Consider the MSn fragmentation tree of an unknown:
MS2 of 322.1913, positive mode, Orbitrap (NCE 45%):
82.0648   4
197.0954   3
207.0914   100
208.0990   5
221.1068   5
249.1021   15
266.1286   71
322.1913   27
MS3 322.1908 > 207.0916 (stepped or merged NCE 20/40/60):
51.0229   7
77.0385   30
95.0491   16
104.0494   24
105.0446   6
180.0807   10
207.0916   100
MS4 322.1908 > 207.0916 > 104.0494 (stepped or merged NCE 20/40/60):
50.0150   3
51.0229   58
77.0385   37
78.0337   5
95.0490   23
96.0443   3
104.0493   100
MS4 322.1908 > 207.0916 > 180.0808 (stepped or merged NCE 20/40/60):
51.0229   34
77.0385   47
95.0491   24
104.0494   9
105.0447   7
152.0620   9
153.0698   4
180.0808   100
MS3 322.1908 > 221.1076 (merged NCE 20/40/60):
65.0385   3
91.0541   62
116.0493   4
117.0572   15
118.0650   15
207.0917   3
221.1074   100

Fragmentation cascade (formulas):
C20H24N3O+ -(C6H13NO)-> C14H11N2+ -(CHN)-> C13H10N+
C20H24N3O+ -(C5H11NO)-> C15H13N2+
Note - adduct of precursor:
[M+H]+
What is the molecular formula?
C20H23N3O
Tentative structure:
C(Cc1ccc2nc(-c3ccccc3)[nH]c2c1)C(=O)NC(C)(C)C
